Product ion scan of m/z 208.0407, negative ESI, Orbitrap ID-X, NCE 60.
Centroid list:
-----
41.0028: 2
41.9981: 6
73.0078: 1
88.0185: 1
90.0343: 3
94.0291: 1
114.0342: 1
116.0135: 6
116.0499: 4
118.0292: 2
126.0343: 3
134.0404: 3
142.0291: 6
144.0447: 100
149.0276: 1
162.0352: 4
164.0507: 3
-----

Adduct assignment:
[M-H]-
Formula:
C10H8FNO3
2D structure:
O=C1CCc2cc(C(=O)O)c(F)cc2N1
